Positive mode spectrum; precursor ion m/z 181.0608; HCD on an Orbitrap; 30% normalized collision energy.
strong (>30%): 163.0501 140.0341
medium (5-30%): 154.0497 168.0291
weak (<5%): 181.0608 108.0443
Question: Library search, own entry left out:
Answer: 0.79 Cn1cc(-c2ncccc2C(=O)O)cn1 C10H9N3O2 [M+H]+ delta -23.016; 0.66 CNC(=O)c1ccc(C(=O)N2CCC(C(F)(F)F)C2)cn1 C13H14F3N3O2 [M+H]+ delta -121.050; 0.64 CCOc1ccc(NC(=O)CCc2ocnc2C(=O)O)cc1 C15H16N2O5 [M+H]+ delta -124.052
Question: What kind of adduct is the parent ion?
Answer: [M+H]+
Question: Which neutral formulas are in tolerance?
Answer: C8H8N2O3 (+0.2 ppm), C6H10F2N2S (+1.4 ppm)
Question: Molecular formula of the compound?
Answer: C8H8N2O3
Question: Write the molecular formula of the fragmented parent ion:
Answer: C8H9N2O3+
Question: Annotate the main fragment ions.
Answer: 163.0501 C8H7N2O2+
Question: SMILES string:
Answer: CNC(=O)c1ccc(C(=O)O)cn1
